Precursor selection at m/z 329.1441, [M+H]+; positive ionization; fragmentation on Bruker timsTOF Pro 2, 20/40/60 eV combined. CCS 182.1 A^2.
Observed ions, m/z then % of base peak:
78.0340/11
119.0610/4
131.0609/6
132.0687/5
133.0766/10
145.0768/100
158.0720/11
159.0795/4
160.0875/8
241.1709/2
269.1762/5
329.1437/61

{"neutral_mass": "328.1358", "precursor_ion": "C17H21N4OS+", "fragments": "145.0768 C9H9N2+, 133.0766 C8H9N2+, 132.0687 C8H8N2+, 131.0609 C8H7N2+, 119.0610 C7H7N2+", "formula": "C17H20N4OS", "rdbe": "10", "groups": "thioether; pyridine; imidazole", "smiles": "Cc1nc2ccccn2c1CSc1nnc(C2CCCCC2)o1", "name": "2-cyclohexyl-5-[({2-methylimidazo[1,2-a]pyridin-3-yl}methyl)sulfanyl]-1,3,4-oxadiazole"}
